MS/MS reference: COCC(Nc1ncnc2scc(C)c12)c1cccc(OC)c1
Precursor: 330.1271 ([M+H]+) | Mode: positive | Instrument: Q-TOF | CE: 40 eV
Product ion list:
79.0553   3 C6H7+
103.0549   3 C8H7+
105.0706   16 C8H9+
118.0419   3
121.0655   4 C8H9O+
133.0655   9 C9H9O+
135.0811   10 C9H11O+
149.0176   11 C7H5N2S+
150.0679   5
165.0917   4 C10H13O2+
166.0441   100 C7H8N3S+
180.0595   3 C8H10N3S+
